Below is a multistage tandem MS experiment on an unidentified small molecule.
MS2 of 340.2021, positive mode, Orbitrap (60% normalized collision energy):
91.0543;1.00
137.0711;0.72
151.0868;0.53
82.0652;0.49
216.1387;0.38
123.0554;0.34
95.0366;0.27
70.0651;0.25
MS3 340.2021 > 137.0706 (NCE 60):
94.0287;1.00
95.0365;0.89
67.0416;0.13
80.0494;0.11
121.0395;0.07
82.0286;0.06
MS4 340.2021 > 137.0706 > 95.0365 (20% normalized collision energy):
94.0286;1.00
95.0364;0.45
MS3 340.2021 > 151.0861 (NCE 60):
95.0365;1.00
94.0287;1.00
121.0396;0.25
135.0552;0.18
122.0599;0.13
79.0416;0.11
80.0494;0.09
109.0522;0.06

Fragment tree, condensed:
C20H26N3O2+ -(C13H17NO)-> C7H9N2O+ -(C2H4N)-> C5H5NO+
C20H26N3O2+ -(C12H15NO)-> C8H11N2O+
Adduct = [M+H]+
Formula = C20H25N3O2
Smiles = COc1cnccc1N1CCN(C(=O)C(C)Cc2ccccc2)CC1
